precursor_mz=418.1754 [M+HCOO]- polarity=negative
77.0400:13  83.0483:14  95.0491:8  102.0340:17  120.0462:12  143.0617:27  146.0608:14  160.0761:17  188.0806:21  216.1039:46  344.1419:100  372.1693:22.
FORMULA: C23H23N3O2
FRAGMENTS: 344.1419 C21H18N3O2-; 143.0617 C9H7N2-; 102.0340 C7H4N-
SMILES: c1(C#N)ccc(C2(NC(=O)C3CCN(C(=O)c4ccccc4)C3)CCC2)cc1
INSTRUMENT: Bruker timsTOF Pro 2
COLLISION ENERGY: 20/40/60 eV combined
CCS: 202.2
